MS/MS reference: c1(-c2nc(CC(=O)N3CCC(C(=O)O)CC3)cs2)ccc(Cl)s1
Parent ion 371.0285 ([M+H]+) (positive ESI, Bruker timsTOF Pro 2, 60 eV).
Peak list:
```
- 70.996   25
- 77.039   2 [C6H5+]
- 84.081   40 [C5H10N+]
- 93.059   2 [C6H7N+]
- 94.066   15 [C6H8N+]
- 112.076   36 [C6H10NO+]
- 130.087   10 [C6H12NO2+]
- 143.967   37
- 151.975   14
- 178.986   22 [C8H5NS2+]
- 186.945   3
- 213.955   100 [C8H5ClNS2+]
```
